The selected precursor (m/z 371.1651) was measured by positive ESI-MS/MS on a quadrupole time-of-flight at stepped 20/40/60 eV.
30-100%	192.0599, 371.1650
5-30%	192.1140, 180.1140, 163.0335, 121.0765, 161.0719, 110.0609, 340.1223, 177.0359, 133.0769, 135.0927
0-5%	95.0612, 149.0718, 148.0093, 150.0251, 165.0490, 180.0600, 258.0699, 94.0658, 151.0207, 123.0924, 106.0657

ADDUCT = [M+H]+
FORMULA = C18H22N6OS
SMILES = CCc1cc2c(NCC3CC(=O)N(C)C3c3cnn(C)c3)ncnc2s1
